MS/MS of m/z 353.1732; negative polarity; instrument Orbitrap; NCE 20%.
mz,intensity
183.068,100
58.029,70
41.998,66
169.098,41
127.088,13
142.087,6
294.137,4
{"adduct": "[M-H]-", "precursor_ion": "C18H21N6O2-", "fragments": "294.137 C16H16N5O-; 58.029 C2H4NO-; 41.998 CNO-", "diagnostic_ions": "41.998 = cyanate", "formula": "C18H22N6O2", "smiles": "CC(=O)NC(CC(C)C)c1nc(Cc2nncn2-c2ccccc2)no1"}
